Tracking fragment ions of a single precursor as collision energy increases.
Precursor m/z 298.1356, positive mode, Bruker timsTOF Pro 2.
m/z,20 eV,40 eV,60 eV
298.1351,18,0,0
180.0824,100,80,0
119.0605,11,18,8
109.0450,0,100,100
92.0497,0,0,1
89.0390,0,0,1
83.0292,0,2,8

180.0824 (C10H11FNO+) rules the low-energy spectrum, and 109.0450 (C7H6F+) rules the high-energy one.
{"adduct": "[M+H]+", "fragments": "180.0824 C10H11FNO+, 119.0605 C7H7N2+, 109.0450 C7H6F+", "formula": "C17H16FN3O", "smiles": "c1ccc2c(c1)ncn2CCNC(=O)Cc1ccccc1F"}
